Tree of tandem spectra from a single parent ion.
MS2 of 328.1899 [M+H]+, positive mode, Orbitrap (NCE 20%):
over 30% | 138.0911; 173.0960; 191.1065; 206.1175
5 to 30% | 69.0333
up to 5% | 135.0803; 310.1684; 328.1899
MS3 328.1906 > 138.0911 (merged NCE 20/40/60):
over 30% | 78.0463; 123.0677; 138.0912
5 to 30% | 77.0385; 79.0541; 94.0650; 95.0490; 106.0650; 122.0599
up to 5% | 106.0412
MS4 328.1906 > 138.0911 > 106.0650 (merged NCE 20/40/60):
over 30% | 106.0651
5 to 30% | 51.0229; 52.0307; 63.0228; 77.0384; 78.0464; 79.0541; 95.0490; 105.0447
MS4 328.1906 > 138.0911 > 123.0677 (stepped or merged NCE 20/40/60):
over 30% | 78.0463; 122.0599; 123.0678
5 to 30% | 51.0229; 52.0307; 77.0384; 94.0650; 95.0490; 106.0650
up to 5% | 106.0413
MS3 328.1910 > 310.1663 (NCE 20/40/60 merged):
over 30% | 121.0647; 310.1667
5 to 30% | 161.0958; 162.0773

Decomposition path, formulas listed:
C20H26NO3+ -(C12H14O2)-> C8H12NO+ -(CH4O)-> C7H8N+
C20H26NO3+ -(C12H14O2)-> C8H12NO+ -(CH3)-> C7H9NO+
1. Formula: C20H25NO3
2. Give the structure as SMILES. CCc1ccc(OCCCC(=O)Nc2cc(C)ccc2OC)cc1
